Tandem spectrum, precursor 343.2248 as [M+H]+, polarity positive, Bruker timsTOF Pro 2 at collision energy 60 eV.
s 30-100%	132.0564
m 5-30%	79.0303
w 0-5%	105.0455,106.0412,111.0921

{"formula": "C18H26N6O", "fragments": "132.0564 C7H6N3+, 79.0303 C4H3N2+", "smiles": "O=C(CN1CCCN(Cc2cnc3cnccn23)CC1)N1CCCC1"}
